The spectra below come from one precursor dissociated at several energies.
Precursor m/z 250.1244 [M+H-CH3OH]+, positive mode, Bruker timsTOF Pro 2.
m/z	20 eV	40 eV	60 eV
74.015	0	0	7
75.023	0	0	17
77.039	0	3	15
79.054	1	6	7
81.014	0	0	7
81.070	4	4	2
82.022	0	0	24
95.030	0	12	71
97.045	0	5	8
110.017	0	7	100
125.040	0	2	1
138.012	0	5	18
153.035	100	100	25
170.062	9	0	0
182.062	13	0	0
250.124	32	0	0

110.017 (C6H3FO+) becomes the base peak at high energy, while 153.035 (C8H6FO2+) holds that role at low energy.
{"formula": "C15H20FNO3", "smiles": "COCC1(CCNC(=O)c2cc(F)ccc2OC)CC1"}
